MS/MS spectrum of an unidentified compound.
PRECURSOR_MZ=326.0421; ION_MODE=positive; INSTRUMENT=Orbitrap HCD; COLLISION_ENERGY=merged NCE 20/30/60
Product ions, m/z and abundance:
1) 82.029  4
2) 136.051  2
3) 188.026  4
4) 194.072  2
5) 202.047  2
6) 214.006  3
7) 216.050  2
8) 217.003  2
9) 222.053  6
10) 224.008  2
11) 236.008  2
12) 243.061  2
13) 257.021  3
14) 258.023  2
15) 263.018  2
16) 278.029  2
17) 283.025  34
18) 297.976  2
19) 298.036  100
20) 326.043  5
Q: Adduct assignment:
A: [M+H]+
Q: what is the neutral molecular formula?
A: C13H7ClF3N5
Q: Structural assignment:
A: FC(F)(F)c1cc(-c2cncc(-c3nn[nH]n3)c2)ccc1Cl
